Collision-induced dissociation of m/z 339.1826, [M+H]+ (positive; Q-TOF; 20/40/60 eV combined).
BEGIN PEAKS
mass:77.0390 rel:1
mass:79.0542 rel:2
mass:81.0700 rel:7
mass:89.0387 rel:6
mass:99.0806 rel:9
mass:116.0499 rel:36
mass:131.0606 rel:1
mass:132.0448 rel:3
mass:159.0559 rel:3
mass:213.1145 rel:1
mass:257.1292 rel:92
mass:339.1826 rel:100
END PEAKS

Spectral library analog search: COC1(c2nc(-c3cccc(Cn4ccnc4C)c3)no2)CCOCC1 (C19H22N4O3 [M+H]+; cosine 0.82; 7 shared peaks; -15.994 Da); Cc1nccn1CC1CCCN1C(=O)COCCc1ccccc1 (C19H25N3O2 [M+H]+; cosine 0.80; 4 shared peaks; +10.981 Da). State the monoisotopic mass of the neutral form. 338.1743. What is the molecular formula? C19H22N4O2. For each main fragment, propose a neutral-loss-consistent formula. 257.1292 C15H17N2O2+, 132.0448 C8H6NO+, 99.0806 C6H11O+, 89.0387 C7H5+, 81.0700 C6H9+. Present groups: benzene ring; imidazole. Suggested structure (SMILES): Cc1nccn1Cc1cccc(-c2noc(C3CC(C)CCO3)n2)c1.
